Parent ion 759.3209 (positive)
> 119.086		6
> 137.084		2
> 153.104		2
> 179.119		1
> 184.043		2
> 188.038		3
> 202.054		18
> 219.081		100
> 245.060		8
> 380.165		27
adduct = [2M+H]+
formula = C18H25N3O4S
smiles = CCc1cccc(CNC(=O)N2CC3(C2)C(C(=O)NC)CCS3(=O)=O)c1
instrument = Bruker timsTOF Pro 2
collision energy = 40 eV
ccs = 268.9
